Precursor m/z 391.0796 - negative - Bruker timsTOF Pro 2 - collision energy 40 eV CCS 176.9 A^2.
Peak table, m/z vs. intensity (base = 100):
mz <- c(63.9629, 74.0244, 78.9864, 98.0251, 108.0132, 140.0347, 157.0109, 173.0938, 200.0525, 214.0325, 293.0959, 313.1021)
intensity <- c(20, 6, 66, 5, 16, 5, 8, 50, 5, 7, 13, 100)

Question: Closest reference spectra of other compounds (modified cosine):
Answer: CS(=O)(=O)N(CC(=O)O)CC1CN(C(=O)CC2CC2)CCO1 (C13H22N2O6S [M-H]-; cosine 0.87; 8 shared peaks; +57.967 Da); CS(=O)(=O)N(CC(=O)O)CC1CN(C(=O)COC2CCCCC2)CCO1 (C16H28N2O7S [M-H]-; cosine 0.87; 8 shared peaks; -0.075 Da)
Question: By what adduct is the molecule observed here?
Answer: [M-H]-
Question: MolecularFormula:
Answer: C12H19F3N2O7S
Question: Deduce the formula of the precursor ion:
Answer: C12H18F3N2O7S-
Question: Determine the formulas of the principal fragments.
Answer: 313.1021 C11H16F3N2O5-, 173.0938 C7H13N2O3-, 78.9864 CH3O2S-
Question: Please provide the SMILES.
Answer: CS(=O)(=O)N(CC(=O)O)CC1CN(C(=O)COCC(F)(F)F)CCO1
